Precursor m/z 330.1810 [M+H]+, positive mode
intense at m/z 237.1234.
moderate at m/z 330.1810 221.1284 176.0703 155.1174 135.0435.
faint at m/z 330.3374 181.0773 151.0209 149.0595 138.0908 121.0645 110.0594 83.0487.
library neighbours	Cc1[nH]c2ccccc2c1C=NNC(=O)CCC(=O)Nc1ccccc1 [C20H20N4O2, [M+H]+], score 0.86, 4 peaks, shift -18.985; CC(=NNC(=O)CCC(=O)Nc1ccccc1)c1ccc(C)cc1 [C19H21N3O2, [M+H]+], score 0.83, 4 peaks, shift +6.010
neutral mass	329.1739
formula	C18H23N3O3
fragments	237.1234 C12H17N2O3+; 221.1284 C12H17N2O2+; 176.0703 C10H10NO2+; 155.1174 C8H15N2O+; 83.0487 C5H7O+
smiles	CC1(C)CC(=O)CC(=NNC(=O)CCC(=O)Nc2ccccc2)C1
instrument	Orbitrap ID-X
collision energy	NCE 20
